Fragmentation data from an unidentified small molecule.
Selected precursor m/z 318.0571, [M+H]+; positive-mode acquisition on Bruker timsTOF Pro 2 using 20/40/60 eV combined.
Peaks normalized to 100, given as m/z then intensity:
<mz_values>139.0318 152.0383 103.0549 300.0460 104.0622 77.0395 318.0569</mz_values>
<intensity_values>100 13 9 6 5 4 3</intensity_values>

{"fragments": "300.0460 C13H15ClNO3S+; 152.0383 C4H10NO3S+; 139.0318 C8H8Cl+; 104.0622 C8H8+; 103.0549 C8H7+", "formula": "C13H16ClNO4S", "rdbe": "6", "groups": "amide, sulfone, alcohol, benzene ring, aryl chloride", "smiles": "Cc1ccc(CC(=O)NC2CS(=O)(=O)CC2O)c(Cl)c1"}
